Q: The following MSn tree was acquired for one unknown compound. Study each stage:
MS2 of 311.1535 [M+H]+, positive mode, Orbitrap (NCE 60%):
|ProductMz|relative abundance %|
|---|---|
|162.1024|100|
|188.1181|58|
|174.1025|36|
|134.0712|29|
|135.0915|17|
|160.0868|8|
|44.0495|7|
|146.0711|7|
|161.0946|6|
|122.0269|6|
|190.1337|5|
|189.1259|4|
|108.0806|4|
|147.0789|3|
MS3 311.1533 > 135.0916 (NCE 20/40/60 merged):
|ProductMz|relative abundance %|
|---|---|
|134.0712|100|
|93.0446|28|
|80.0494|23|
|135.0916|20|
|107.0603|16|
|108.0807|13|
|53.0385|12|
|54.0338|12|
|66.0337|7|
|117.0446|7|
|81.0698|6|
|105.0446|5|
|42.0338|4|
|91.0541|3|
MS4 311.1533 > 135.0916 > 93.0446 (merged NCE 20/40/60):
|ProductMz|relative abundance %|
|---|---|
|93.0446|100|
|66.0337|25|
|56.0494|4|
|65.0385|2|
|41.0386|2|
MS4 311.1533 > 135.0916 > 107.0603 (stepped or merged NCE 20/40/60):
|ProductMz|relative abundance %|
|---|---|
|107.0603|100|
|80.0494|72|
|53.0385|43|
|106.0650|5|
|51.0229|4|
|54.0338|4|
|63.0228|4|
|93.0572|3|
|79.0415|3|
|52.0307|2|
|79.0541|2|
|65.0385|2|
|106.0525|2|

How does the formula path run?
C14H23N4O2S+ -(C6H12N2O2S)-> C8H11N2+ -(C3H6)-> C5H5N2+
C14H23N4O2S+ -(C6H12N2O2S)-> C8H11N2+ -(C2H4)-> C6H7N2+
{"formula": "C14H22N4O2S", "smiles": "CN(CC1CN(c2ncnc3c2CCCC3)C1)S(C)(=O)=O"}
